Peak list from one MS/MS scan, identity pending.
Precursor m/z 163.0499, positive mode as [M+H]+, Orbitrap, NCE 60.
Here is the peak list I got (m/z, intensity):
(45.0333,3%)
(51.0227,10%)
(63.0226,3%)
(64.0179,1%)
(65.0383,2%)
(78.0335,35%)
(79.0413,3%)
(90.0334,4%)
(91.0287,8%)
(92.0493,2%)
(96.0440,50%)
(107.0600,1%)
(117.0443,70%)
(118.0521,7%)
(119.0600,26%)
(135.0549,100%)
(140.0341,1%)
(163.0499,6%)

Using [M+H]+, the arithmetic 163.0499 - 1.0073 gives 162.0426 Da for M.
Only C8H6N2O2 fits within 5 ppm (-1.9 ppm, RDBE 7).
Product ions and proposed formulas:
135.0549 C7H7N2O+, loss of carbon monoxide (CO)
119.0600 C7H7N2+, loss of carbon dioxide (CO2)
118.0521 C7H6N2+, loss of CHO2
117.0443 C7H5N2+, loss of formic acid (or H2O + CO) (CH2O2)
Annotated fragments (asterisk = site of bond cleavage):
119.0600 *c1ccc2nccn2c1
118.0521 *c1ccc2nccn2c1
117.0443 *c1ccc2nccn2c1
Which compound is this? Imidazo[1,2-a]pyridine-6-carboxylic acid, C8H6N2O2, SMILES O=C(O)c1ccc2nccn2c1.
